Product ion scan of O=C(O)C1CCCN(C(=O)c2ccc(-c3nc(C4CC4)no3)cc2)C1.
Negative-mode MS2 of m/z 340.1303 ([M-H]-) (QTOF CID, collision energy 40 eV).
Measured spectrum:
S (30-100%):
185.0714
M (5-30%):
144.0328, 170.0485, 183.0575, 184.0648, 200.0473, 240.0787, 296.1414
